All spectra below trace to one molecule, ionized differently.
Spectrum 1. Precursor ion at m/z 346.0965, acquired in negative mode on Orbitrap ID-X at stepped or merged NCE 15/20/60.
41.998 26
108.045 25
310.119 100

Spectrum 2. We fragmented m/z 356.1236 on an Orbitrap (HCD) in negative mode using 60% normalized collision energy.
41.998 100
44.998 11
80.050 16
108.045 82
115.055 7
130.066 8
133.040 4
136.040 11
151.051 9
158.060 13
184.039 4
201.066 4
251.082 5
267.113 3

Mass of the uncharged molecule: 311.1271 from 346.0965 as [M+Cl]-; 311.1254 from 356.1236 as [M+HCOO]-.
{"formula": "C17H17N3O3", "fragments": "from the [M+Cl]- precursor, 310.119 C17H16N3O3-; 108.045 C6H6NO-; 41.998 CNO-", "smiles": "Cc1cc(C(=O)N2Cc3ccccc3CC2C(N)=O)cc(=O)[nH]1"}
